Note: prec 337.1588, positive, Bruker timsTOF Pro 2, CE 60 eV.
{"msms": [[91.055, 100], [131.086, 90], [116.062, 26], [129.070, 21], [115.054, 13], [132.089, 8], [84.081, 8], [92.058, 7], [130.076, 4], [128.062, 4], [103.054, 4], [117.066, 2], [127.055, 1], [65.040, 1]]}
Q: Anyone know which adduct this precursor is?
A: [M+H]+
Q: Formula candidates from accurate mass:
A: C17H24N2O3S (+2.3 ppm), C20H20F4 (+4.2 ppm), C13H24N2O8 (-5.2 ppm); 51 CHNOPSFCl formulas within 10 ppm
Q: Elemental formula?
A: C17H24N2O3S
Q: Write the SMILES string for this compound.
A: CS(=O)(=O)NC1CCN(C(=O)C2CCc3ccccc3C2)CC1
